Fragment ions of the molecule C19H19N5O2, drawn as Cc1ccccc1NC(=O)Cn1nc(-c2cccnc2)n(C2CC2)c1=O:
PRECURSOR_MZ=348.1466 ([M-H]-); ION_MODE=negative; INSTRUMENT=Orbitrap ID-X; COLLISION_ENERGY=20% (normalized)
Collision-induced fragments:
41.998 <3>[CNO-] 111.056 <9> 161.072 <34> 172.088 <6> 188.059 <34> 201.078 <4>[C10H9N4O-] 215.094 <2>[C11H11N4O-] 305.142 <8> 348.148 <100>[C19H18N5O2-]
